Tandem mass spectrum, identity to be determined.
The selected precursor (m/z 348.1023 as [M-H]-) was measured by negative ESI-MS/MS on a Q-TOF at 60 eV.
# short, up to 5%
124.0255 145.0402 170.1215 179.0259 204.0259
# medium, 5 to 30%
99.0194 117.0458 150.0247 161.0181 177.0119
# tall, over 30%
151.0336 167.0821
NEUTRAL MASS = 349.1096
PRECURSOR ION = C16H18N3O4S-
FRAGMENTS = 177.0119 C8H5N2OS-, 161.0181 C8H5N2S-, 151.0336 C7H7N2S-
FORMULA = C16H19N3O4S
RDBE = 9
GROUPS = amide, furan, thiazole
SMILES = Cc1oc(C(N)=O)cc1-c1csc(NC(=O)COC2CCCC2)n1
